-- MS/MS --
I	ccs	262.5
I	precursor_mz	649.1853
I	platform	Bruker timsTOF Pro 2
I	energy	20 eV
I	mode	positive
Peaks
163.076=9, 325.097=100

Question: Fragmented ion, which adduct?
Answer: [2M+H]+
Question: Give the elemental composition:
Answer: C13H16N4O4S
Question: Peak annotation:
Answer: 163.076 C10H11O2+
Question: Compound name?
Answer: 4-ethoxy-N-(5-methanesulfonyl-4H-1,2,4-triazol-3-yl)-3-methylbenzamide
Question: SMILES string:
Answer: CCOc1ccc(C(=O)Nc2nnc(S(C)(=O)=O)[nH]2)cc1C
